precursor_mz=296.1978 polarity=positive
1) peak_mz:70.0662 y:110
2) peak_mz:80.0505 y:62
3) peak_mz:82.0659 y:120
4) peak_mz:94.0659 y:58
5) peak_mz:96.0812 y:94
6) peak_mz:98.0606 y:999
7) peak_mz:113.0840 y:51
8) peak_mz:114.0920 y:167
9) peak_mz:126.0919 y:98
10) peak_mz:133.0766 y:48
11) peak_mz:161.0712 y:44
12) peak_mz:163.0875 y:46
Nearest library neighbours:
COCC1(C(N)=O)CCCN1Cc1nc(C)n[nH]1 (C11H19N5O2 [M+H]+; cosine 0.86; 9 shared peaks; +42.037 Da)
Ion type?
[M+H]+
Candidate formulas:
C15H25N3O3 (+3.2 ppm), C12H29N3O3S (-8.3 ppm), C8H22FN9O2 (+8.4 ppm); 14 CHNOPSFCl formulas within 10 ppm
Which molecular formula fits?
C15H25N3O3
Formula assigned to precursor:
C15H26N3O3+
What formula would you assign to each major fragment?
126.0919 C7H12NO+; 114.0920 C6H12NO+; 98.0606 C5H8NO+; 96.0812 C6H10N+; 94.0659 C6H8N+; 82.0659 C5H8N+; 80.0505 C5H6N+; 70.0662 C4H8N+
Functional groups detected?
amide; methoxy; tertiary amine; pyrrolidine
Structure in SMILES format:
C1CCC(COC)(C(N)=O)N1Cc1cc(C(C)(C)C)on1
Instrument:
Bruker timsTOF Pro 2
Collision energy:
60 eV
